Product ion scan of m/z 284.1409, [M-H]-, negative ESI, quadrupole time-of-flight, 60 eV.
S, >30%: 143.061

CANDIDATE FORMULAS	C7H21FN7O2P (+1.2 ppm), C16H19N3O2 (+1.6 ppm), C13H23ClF3N (+3.7 ppm), C11H20ClN7 (+4.6 ppm); 21 CHNOPSFCl formulas within 10 ppm
FORMULA	C16H19N3O2
FRAGMENTS	143.061 C9H7N2-
NAME	N-[(2-methyloxolan-2-yl)methyl]-2-phenyl-1H-imidazole-4-carboxamide
SMILES	CC1(CNC(=O)c2c[nH]c(-c3ccccc3)n2)CCCO1
